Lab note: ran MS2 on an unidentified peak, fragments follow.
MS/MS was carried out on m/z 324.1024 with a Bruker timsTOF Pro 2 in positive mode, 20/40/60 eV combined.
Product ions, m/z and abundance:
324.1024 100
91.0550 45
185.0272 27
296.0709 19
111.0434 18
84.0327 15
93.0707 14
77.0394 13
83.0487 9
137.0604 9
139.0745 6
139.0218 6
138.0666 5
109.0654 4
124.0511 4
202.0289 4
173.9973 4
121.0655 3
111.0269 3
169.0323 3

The [M+H]+ assignment implies a neutral mass of 324.1024 - 1.0073 = 323.0951 Da.
Taking C14H17N3O4S from the 66 candidates at 10 ppm (+3.5 ppm error, RDBE 8).
My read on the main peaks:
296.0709 C12H14N3O4S+, loss of ethylene (C2H4)
185.0272 C8H9O3S+, loss of C6H9N3O
93.0707 C7H9+, loss of C7H9N3O4S
91.0550 C7H7+, loss of C7H11N3O4S
77.0394 C6H5+, loss of C8H13N3O4S; phenyl
Candidate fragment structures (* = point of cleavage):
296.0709 *Oc1cncc(NS(=O)(=O)c2cc(C)ccc2OC)n1
185.0272 *S(=O)(=O)c1cc(C)ccc1OC
93.0707 *c1ccc(C)cc1*
91.0550 *c1ccc(C)cc1*
Confirmed: C(C)Oc1cncc(NS(=O)(=O)c2cc(C)ccc2OC)n1 (C14H17N3O4S).
